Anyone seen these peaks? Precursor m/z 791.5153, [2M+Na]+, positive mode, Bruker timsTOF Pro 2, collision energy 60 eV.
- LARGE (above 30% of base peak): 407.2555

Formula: C21H32N6O
